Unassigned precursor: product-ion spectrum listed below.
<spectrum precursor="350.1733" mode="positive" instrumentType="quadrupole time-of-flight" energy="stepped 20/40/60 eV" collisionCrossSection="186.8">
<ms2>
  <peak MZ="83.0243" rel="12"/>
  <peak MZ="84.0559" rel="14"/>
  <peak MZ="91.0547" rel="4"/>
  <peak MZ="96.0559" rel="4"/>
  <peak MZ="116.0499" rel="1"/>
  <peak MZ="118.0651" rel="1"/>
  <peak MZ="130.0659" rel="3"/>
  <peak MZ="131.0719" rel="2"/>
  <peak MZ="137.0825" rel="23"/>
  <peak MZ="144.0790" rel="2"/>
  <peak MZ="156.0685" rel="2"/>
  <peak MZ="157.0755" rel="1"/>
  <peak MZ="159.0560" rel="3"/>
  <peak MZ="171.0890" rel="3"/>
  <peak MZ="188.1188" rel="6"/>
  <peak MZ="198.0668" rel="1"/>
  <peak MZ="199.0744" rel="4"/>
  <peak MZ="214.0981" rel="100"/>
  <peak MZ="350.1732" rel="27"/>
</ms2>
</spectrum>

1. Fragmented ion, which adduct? [M+H]+
2. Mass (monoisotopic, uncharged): 349.1651
3. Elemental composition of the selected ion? C18H20N7O+
4. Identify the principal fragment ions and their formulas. 214.0981 C12H12N3O+; 199.0744 C9H7N6+; 188.1188 C11H14N3+; 137.0825 C6H9N4+; 96.0559 C4H6N3+; 91.0547 C7H7+; 84.0559 C3H6N3+
5. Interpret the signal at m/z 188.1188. C11H14N3+
6. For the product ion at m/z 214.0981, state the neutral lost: C6H8N4
7. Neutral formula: C18H19N7O
8. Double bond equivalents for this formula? 13
9. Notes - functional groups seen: nitrile, urea, benzene ring, pyrazole
10. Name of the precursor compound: 1-[1-(2-cyanoethyl)-1H-pyrazol-3-yl]-3-[1-methyl-3-(2-methylphenyl)-1H-pyrazol-5-yl]urea
11. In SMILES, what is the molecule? Cc1ccccc1-c1cc(NC(=O)Nc2ccn(CCC#N)n2)n(C)n1
